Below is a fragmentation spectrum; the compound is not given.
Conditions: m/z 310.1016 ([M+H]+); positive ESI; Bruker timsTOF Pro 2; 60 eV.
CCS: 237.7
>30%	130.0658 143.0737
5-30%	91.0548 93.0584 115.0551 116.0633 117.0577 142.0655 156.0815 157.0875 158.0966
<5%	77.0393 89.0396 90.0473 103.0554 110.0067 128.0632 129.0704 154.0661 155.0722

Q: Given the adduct [M+H]+, what is the neutral mass? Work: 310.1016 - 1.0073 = 309.0943 Da.
At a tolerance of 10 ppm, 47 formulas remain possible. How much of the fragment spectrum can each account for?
C14H16FN3O2S -1.3 ppm, 100%
C17H15N3OS +2.4 ppm, 100%
C15H20NO2PS -3.0 ppm, 100%
C10H12FN9S +7.4 ppm, 100%
Fragment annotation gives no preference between C17H15N3OS and C10H12FN9S; C17H15N3OS is the formula (+2.4 ppm, RDBE 12).
Assign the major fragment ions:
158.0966 C11H12N+, loss of C6H4N2OS
143.0737 C10H9N+, loss of C7H7N2OS
130.0658 C9H8N+, loss of C8H8N2OS
117.0577 C8H7N+, loss of C9H9N2OS
115.0551 C9H7+, loss of C8H9N3OS
Solution: 1'-{[3-(thiophen-2-yl)-1,2,4-oxadiazol-5-yl]methyl}-1',2'-dihydrospiro[cyclopropane-1,3'-indole] (C17H15N3OS), SMILES c1ccc2c(c1)N(Cc1nc(-c3cccs3)no1)CC21CC1.
Be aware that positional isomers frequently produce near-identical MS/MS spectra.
